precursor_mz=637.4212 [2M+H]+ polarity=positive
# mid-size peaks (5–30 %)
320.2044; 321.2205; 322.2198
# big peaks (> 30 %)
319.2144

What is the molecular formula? C17H26N4O2
Instrument: Bruker timsTOF Pro 2
Which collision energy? 20 eV
CCS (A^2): 244.2
